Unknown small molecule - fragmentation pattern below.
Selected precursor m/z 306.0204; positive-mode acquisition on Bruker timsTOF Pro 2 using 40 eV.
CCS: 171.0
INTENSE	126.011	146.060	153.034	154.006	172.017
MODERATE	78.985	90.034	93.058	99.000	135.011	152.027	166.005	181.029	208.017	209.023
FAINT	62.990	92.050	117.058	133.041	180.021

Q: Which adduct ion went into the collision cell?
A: [M+H]+
Q: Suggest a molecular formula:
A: C11H12ClNO5S
Q: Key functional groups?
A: carboxylic acid; amide; benzene ring; aryl chloride
Q: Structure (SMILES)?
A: CC(C(=O)Nc1cc(Cl)cc(C(=O)O)c1)S(C)(=O)=O
